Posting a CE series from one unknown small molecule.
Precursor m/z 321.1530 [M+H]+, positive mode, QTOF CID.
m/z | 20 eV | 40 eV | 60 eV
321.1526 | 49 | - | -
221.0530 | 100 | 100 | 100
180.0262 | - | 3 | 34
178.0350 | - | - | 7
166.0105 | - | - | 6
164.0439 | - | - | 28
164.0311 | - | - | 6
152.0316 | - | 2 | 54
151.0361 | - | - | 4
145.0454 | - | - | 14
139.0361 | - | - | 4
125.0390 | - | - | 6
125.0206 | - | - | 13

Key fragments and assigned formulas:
221.0530 C11H7F2N2O+
Formula:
C16H18F2N4O
In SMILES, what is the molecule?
CN(C(=O)c1cn(C)nc1-c1ccc(F)cc1F)C1CCNC1
